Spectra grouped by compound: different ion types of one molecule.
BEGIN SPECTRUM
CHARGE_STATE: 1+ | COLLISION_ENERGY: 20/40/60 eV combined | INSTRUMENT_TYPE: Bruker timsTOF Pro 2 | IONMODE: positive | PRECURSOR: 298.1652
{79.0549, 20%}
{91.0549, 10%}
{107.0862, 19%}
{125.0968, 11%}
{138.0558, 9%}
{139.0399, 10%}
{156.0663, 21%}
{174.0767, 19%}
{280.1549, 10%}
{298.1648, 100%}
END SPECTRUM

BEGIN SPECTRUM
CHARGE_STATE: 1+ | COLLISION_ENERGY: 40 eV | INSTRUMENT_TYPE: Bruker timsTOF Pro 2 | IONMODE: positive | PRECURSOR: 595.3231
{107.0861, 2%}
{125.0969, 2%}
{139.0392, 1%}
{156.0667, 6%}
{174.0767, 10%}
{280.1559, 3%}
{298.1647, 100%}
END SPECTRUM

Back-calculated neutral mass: 297.1579 from 298.1652 as [M+H]+, 297.1579 from 595.3231 as [2M+H]+.
{"formula": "C15H23NO5", "fragments": "from the [2M+H]+ precursor, 298.1647 C15H24NO5+, 174.0767 C7H12NO4+, 156.0667 C7H10NO3+", "smiles": "O=C(NC1CCCC2OCCC12)C1=CC(O)C(O)C(O)C1"}
